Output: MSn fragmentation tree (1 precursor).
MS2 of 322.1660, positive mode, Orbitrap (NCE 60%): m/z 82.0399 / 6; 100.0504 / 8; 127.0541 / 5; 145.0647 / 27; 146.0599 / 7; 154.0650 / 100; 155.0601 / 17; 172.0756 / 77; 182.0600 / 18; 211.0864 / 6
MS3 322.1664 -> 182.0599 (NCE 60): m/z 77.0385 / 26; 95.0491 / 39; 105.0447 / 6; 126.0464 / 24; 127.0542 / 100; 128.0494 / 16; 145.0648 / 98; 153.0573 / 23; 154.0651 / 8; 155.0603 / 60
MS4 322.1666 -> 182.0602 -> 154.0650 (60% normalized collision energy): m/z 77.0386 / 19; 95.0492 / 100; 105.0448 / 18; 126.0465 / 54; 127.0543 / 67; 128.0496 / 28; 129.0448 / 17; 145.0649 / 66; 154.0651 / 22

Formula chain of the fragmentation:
C18H20N5O+ -(C6H12N4)-> C12H8NO+ -(CO)-> C11H8N+
Question: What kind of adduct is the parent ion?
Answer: [M+H]+
Question: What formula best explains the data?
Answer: C18H19N5O
Question: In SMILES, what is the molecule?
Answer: CC(C)n1ncnc1CNC(=O)c1cncc(-c2ccccc2)c1
